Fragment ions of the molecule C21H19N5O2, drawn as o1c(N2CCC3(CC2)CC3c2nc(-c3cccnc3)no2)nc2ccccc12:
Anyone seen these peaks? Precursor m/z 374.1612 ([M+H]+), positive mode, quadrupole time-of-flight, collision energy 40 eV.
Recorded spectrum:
#m/z,Relative intensity,Ion
77.040,4,C6H5+
91.055,5,C7H7+
93.071,10,C7H9+
120.058,61,
135.056,15,C7H7N2O+
147.056,100,C8H7N2O+
161.071,4,C9H9N2O+
199.088,3,C12H11N2O+
213.103,4,C13H13N2O+
225.103,3,C14H13N2O+
227.119,4,C14H15N2O+
228.115,9,C13H14N3O+
255.114,7,
374.163,11,C21H20N5O2+
Collision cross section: 187.9
